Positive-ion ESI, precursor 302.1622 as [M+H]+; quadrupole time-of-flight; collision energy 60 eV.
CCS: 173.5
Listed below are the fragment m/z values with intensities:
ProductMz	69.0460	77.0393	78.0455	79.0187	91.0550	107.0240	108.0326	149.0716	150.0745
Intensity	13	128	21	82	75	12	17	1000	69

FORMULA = C15H19N5O2
SMILES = O=C(NC1CC(O)C1n1cccn1)c1cc2n(n1)CCCC2
